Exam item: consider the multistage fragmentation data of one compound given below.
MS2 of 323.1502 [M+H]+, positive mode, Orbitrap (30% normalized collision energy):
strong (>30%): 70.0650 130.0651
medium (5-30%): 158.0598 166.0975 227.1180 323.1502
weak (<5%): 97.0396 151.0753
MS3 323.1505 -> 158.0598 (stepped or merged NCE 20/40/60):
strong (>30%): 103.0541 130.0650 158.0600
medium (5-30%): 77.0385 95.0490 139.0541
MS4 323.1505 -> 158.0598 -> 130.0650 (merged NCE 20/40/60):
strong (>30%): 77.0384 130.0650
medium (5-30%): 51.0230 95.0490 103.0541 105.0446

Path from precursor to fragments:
C18H19N4O2+ -(C8H11N3O)-> C10H8NO+ -(CO)-> C9H8N+
FORMULA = C18H18N4O2
SMILES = c1ccc2c(CC(=O)N3CCC(Oc4cnccn4)C3)c[nH]c2c1
